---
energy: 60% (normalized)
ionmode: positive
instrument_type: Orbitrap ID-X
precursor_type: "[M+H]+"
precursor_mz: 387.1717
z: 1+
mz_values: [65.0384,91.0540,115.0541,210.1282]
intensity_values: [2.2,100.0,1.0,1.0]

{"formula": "C21H23FN2O4", "precursor_ion": "C21H24FN2O4+", "smiles": "CC(NC(=O)C(Cc1ccccc1)NC(=O)OCc1ccccc1)C(=O)CF"}
